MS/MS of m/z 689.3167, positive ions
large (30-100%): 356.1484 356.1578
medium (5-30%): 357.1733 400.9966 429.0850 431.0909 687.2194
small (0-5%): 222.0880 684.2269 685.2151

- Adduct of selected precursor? [2M+Na]+
- Best-fit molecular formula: C18H21F2N3O
- MS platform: Bruker timsTOF Pro 2
- Energy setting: 20/40/60 eV combined
- Collision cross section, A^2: 236.4
